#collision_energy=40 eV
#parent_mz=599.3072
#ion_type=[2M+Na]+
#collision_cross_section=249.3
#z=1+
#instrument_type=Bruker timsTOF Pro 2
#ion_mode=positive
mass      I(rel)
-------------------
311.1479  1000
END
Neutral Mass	288.1586
Formula	C15H20N4O2
Fragments	311.1479 C15H20N4NaO2+
Rdbe	8
